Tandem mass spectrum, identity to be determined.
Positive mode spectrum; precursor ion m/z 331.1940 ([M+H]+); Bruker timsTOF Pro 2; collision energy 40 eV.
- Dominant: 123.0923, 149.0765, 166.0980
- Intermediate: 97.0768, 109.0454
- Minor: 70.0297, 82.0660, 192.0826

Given [M+H]+, one obtains M = 331.1940 - 1.0073 = 330.1867 Da.
Mass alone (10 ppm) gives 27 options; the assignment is C18H23FN4O, error +3.4 ppm, RDBE 9.
Fragment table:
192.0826 C11H11FNO+, loss of C7H13N3
166.0980 C8H12N3O+, loss of C10H12FN
149.0765 C10H10F+, loss of C8H14N4O
109.0454 C7H6F+, loss of C11H18N4O; fluorobenzyl
97.0768 C5H9N2+, loss of C13H15FN2O
70.0297 C3H4NO+, loss of C15H20FN3
Assign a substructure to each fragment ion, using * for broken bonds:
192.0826 *C(=O)N1CCCC1c1cccc(F)c1
166.0980 *C(=O)NC(C)c1cn(C)nc1C
149.0765 *CCCC(*)c1cccc(F)c1
109.0454 *C(*)c1cccc(F)c1
Result: N-[1-(1,3-dimethyl-1H-pyrazol-4-yl)ethyl]-2-(3-fluorophenyl)pyrrolidine-1-carboxamide | C18H23FN4O | Cc1nn(C)cc1C(C)NC(=O)N1CCCC1c1cccc(F)c1
